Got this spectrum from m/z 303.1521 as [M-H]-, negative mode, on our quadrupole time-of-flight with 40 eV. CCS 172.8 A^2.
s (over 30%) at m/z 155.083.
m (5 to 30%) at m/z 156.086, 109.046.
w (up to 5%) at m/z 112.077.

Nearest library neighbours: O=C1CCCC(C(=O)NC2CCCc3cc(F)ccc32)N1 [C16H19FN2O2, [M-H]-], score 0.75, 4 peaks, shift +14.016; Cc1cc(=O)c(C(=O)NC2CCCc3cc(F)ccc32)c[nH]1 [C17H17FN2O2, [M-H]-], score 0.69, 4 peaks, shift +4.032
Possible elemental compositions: C19H25ClO (-0.1 ppm), C14H22F2N2O3 (-1.6 ppm), C17H21FN2O2 (+2.2 ppm), C12H22ClFN6 (+5.0 ppm), C12H21F5N2O (+6.5 ppm); 23 CHNOPSFCl formulas within 10 ppm
Which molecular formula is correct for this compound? C17H21FN2O2
Write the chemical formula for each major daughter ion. 155.083 C7H11N2O2-, 109.046 C7H6F-
Best-matching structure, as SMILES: CN1C(=O)CCCC1C(=O)NC1CCCc2cc(F)ccc21
